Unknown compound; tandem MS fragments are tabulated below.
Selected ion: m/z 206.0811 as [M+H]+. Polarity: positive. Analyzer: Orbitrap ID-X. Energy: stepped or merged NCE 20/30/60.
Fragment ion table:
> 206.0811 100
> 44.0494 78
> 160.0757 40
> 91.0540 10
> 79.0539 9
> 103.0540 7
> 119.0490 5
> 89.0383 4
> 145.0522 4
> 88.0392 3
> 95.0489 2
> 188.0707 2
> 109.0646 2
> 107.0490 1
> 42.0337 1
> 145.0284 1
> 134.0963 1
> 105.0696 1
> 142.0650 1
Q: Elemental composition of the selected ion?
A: C11H12NO3+
Q: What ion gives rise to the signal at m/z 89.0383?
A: C7H5+
Q: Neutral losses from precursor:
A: CH2O2 (formic acid (or H2O + CO)) to 160.0757
Q: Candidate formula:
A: C11H11NO3
Q: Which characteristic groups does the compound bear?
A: carboxylic acid; lactam; benzene ring
Q: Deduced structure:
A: CN1CC(C(=O)O)c2ccccc2C1=O
